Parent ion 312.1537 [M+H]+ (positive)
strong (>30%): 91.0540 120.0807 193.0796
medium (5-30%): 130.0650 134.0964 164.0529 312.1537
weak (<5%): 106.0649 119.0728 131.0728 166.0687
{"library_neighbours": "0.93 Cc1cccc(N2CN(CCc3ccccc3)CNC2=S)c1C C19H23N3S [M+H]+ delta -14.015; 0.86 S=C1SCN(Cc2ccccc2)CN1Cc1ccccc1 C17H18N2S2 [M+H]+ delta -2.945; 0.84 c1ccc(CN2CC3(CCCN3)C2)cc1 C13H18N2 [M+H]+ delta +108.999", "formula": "C18H21N3S", "fragments": "193.0796 C10H13N2S+; 164.0529 C9H10NS+; 134.0964 C9H12N+; 130.0650 C9H8N+; 120.0807 C8H10N+; 119.0728 C8H9N+; 91.0540 C7H7+", "diagnostic_ions": "91.0540 = benzyl/tropylium", "name": "5-benzyl-1-(2-ethylphenyl)-1,3,5-triazinane-2-thione", "smiles": "CCc1ccccc1N1CN(Cc2ccccc2)CNC1=S", "instrument": "Orbitrap ID-X", "collision_energy": "stepped or merged NCE 15/20/60"}
